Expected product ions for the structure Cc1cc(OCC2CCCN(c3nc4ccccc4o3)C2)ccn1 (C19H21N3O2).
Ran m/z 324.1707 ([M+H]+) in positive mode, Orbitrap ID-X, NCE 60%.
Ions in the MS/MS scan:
m/z 79.0541[3%] <C6H7+>;81.0697[7%] <C6H9+>;110.0599[2%] <C6H8NO+>;120.0443[5%] <C7H6NO+>;135.0552[4%] <C7H7N2O+>;147.0551[12%] <C8H7N2O+>;161.0708[100%] <C9H9N2O+>;173.0710[4%] <C10H9N2O+>;187.0865[8%] <C11H11N2O+>;215.1179[37%] <C13H15N2O+>.
